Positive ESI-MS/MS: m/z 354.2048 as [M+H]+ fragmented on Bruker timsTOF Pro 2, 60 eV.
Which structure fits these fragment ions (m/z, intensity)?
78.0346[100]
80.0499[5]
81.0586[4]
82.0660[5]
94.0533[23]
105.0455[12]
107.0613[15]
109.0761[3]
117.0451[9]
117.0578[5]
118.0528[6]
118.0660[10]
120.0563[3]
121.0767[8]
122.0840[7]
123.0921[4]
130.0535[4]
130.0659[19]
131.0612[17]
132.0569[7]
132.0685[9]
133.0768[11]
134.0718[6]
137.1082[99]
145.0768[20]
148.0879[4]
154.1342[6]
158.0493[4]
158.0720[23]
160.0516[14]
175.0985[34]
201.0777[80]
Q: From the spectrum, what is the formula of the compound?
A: C18H23N7O
Q: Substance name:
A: 3-[3-methyl-1-(pyridin-2-yl)-1H-pyrazol-5-yl]-1-[2-(1,3,5-trimethyl-1H-pyrazol-4-yl)ethyl]urea
Q: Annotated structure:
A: C(Cc1c(C)nn(C)c1C)NC(=O)Nc1cc(C)nn1-c1ccccn1
